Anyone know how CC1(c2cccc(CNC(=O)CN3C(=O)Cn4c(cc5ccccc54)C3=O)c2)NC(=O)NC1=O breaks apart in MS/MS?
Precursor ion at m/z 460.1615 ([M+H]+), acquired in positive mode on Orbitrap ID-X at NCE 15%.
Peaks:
s (above 30% of base peak) | 241.0608
m (5-30%) | 213.0658; 231.0766
w (below 5%) | 203.0813; 460.1622
